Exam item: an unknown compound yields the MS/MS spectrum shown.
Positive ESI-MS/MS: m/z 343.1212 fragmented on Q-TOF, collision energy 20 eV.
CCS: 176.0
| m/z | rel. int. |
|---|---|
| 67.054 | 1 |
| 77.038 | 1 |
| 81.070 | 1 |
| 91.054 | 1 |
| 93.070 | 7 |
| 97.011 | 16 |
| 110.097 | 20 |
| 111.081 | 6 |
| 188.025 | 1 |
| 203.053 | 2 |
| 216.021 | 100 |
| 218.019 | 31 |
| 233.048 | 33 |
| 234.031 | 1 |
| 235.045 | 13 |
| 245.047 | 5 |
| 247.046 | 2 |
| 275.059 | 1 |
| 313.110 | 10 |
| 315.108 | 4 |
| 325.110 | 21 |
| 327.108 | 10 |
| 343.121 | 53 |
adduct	[M+H]+
formula	C19H19ClN2O2
smiles	O=C(NCC1CC12CCOC2)c1cc(-c2ccccn2)ccc1Cl
